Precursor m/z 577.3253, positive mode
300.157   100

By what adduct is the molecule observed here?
[2M+Na]+
Neutral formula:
C16H23NO3
Write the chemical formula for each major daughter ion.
300.157 C16H23NNaO3+
Instrument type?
Bruker timsTOF Pro 2
Energy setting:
stepped 20/40/60 eV
CCS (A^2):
242.2
